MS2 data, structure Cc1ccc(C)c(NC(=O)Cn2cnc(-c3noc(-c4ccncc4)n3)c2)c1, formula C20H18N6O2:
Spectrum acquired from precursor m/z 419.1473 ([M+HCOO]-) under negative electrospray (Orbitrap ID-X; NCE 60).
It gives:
strong (>30%): 41.9980 [CNO-] 108.0195 199.0611 212.0561
